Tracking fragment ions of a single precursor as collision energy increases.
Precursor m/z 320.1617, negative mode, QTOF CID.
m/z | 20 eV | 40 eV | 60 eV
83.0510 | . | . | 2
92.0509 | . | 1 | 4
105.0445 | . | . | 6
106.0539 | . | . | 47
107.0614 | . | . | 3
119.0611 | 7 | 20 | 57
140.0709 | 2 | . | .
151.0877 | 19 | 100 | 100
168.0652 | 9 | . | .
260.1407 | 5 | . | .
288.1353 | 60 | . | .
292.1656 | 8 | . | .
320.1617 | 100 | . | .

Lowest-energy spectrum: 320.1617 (C16H22N3O4-) on top. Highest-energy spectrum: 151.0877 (C8H11N2O-) on top.
Adduct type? [M-H]-. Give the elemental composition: C16H23N3O4. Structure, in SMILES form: COCCc1ccnc(NC(=O)CN2CCCCC(O)C2=O)c1.
